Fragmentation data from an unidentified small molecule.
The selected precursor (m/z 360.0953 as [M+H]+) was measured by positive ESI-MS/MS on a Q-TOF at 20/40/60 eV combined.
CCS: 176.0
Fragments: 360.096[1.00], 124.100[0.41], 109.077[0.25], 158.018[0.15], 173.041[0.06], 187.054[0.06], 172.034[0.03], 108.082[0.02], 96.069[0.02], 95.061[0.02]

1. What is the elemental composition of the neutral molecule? C15H19ClFN3O2S
2. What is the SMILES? n1c(C)c(S(=O)(=O)N(CC)c2ccc(Cl)cc2F)c(C)n1CC
